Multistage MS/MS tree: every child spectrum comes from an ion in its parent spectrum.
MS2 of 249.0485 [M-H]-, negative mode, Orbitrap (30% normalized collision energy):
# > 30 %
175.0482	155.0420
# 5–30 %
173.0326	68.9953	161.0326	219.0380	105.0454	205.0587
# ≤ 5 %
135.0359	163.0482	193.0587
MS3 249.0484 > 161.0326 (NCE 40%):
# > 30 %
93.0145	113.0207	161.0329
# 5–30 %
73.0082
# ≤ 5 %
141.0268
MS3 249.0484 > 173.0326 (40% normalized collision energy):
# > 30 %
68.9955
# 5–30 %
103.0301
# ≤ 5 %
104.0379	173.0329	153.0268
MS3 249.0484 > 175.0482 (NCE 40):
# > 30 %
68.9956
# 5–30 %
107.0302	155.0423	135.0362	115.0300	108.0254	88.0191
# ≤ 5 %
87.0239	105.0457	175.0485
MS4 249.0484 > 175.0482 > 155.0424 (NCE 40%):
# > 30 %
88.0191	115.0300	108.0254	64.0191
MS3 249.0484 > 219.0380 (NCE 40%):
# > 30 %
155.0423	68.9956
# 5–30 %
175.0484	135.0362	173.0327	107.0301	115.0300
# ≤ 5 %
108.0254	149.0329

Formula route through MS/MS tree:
C9H8F3N2O3- -(C3H4O3)-> C6H4F3N2-
C9H8F3N2O3- -(C2H4O3)-> C7H4F3N2-
C9H8F3N2O3- -(C2H2O3)-> C7H6F3N2- -(FH)-> C7H5F2N2-
C9H8F3N2O3- -(CH2O)-> C8H6F3N2O2-
Formula: C9H9F3N2O3
Smiles: O=C(O)Cn1nc(C(F)(F)F)c2c1CCOC2
